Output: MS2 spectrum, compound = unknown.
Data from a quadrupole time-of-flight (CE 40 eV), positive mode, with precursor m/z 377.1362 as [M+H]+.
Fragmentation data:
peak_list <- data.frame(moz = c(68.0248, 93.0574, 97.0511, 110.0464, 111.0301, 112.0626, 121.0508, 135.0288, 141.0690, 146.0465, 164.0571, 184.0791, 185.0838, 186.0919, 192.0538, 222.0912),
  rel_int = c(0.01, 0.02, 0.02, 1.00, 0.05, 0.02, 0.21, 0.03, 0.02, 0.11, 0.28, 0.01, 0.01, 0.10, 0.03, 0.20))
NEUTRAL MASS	376.1284
PRECURSOR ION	C19H17N6O3+
FRAGMENTS	222.0912 C15H12NO+; 164.0571 C6H6N5O+; 110.0464 C3H4N5+
FORMULA	C19H16N6O3
RDBE	15
GROUPS	amide, benzene ring
SMILES	O=C(CCc1nc(-c2nnc[nH]2)no1)Nc1ccc(Oc2ccccc2)cc1
